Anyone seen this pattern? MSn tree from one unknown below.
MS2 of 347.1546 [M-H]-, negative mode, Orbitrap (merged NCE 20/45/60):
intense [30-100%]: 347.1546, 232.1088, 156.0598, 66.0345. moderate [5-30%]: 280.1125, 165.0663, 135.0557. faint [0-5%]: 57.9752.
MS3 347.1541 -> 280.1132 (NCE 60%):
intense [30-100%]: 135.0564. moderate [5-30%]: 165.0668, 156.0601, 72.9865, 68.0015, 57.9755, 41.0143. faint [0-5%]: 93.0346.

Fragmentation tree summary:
C17H23N4O2S- -(C4H5N)-> C13H18N3O2S-
Formula: C17H24N4O2S
Smiles: N(C(=O)CC1(n2cccc2)CCOCC1)c1nnc(CC(C)C)s1
Name: EiM08-38804
